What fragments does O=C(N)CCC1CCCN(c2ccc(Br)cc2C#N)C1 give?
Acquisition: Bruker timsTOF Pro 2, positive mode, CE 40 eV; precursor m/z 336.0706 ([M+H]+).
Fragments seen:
30-100%: [275.0184 [C13H12BrN2+]]
5-30%: [95.0858 [C7H11+] / 195.0932 [C13H11N2+] / 196.1000 [C13H12N2+] / 208.9715 [C8H6BrN2+] / 259.9946 [C12H9BrN2+]]
0-5%: [67.0540 [C5H7+] / 123.0807 [C8H11O+] / 181.0768 [C12H9N2+]]
CCS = 167.1
